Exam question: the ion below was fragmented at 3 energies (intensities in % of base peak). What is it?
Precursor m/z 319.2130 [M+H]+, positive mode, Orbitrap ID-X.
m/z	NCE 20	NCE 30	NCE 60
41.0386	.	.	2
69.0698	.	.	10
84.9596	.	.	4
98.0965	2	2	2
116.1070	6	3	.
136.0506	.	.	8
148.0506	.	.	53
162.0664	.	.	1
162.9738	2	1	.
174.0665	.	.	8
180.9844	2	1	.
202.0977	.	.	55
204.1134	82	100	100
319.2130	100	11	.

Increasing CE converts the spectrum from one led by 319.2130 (C17H27N4O2+) to one led by 204.1134 (C11H14N3O+).
Assign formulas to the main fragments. 204.1134 C11H14N3O+; 202.0977 C11H12N3O+; 148.0506 C7H6N3O+. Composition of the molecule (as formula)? C17H26N4O2. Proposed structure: CCC1(O)CCN(C(=O)Nc2ccc(N3CCCCC3)nc2)C1. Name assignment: 3-ethyl-3-hydroxy-N-[6-(piperidin-1-yl)pyridin-3-yl]pyrrolidine-1-carboxamide.
